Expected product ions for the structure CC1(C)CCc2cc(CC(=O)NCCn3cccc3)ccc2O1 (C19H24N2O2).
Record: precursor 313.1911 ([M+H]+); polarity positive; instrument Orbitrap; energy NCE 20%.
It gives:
111.0916 (999, C6H11N2+), 175.1118 (973, C12H15O+), 313.1912 (698, C19H25N2O2+), 246.1490 (585, C15H20NO2+), 257.1288 (119, C15H17N2O2+)
